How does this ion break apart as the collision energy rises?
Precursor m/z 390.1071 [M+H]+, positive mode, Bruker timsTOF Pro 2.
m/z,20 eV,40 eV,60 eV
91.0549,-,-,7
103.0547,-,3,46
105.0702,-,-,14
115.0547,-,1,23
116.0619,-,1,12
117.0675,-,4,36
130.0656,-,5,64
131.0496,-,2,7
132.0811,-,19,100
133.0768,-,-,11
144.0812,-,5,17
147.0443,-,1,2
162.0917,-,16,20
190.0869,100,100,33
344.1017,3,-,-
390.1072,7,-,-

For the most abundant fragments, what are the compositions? 162.0917 C10H12NO+, 144.0812 C10H10N+, 132.0811 C9H10N+, 130.0656 C9H8N+, 115.0547 C9H7+, 105.0702 C8H9+, 103.0547 C8H7+
Provide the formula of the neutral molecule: C19H14F3N3O3
Compound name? 2-{[3-(3,4,5-trifluorophenyl)-1,2,4-oxadiazol-5-yl]methyl}-1,2,3,4-tetrahydroisoquinoline-4-carboxylic acid
Give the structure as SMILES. O=C(O)C1CN(Cc2nc(-c3cc(F)c(F)c(F)c3)no2)Cc2ccccc21
